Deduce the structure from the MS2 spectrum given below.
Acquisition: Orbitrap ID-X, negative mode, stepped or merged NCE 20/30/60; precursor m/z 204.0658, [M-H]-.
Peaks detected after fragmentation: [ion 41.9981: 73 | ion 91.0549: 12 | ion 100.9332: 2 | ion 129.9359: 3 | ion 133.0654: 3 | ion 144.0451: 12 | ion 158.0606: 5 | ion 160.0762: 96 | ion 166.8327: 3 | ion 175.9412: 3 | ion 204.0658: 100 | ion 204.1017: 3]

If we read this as [M-H]-, the neutral should be 204.0658 + 1.0073 = 205.0731 Da.
Mass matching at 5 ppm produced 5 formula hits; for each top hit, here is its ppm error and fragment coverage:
C6H12ClN5O +0.2 ppm, 35%
C5H12N5O2P +1.0 ppm, 40%
C6H11F4NO2 +2.4 ppm, 0%
C9H13F2NS -2.9 ppm, 6%
C11H11NO3 -4.0 ppm, 95%
On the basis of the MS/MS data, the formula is C11H11NO3 (-4.0 ppm; 7 rings and double bonds).
Key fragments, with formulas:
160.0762 C10H10NO-, loss of carbon dioxide (CO2)
158.0606 C10H8NO-, loss of formic acid (or H2O + CO) (CH2O2)
144.0451 C9H6NO-, loss of C2H4O2
91.0549 C7H7-, loss of C4H3NO3
41.9981 CNO-, loss of C10H10O2; cyanate
Fragment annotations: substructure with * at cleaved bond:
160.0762 *C(C)N1Cc2ccccc2C1=O
158.0606 *C(C)N1Cc2ccccc2C1=O
144.0451 *C(*)N1Cc2ccccc2C1=O
91.0549 *Cc1ccccc1*
Assigned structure CC(C(=O)O)N1Cc2ccccc2C1=O; molecular formula C11H11NO3.
